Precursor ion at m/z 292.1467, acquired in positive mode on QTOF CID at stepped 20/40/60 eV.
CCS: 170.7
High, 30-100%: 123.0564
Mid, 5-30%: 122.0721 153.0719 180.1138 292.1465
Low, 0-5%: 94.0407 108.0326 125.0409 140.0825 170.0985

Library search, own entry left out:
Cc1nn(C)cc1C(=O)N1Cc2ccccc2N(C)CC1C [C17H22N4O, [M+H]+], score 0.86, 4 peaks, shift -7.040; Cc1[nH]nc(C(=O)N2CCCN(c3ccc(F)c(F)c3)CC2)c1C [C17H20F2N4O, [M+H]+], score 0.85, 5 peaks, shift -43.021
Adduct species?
[M+H]+
Formula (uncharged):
C15H18FN3O2
Precursor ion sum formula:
C15H19FN3O2+
Deduced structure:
CCc1cc(C(=O)NC(C)COc2ccc(F)cc2)[nH]n1
